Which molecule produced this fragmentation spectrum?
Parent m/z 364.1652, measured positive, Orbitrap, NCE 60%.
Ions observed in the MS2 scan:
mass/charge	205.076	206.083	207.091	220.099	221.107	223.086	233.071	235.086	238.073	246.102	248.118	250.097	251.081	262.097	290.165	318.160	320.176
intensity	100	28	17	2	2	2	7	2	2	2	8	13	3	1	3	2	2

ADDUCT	[M+H]+
FORMULA	C21H21N3O3
SMILES	CC(C)CC(NC(=O)c1cc(-c2ccccn2)nc2ccccc12)C(=O)O
